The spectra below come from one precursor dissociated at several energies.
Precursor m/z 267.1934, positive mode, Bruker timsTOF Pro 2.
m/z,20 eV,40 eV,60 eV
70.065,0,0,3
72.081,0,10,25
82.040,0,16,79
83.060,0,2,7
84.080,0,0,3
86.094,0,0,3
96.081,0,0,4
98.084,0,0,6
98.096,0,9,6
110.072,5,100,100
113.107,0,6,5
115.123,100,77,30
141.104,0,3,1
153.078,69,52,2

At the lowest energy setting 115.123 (C6H15N2+) is the base peak; at the highest, 110.072 (C5H8N3+) is.
{"adduct": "[M+H]+", "fragments": "153.078 C6H9N4O+; 115.123 C6H15N2+; 110.072 C5H8N3+; 82.040 C3H4N3+; 72.081 C4H10N+", "formula": "C12H22N6O", "smiles": "CCn1cnnc1CNC(=O)N1CCN(C)CC1C"}
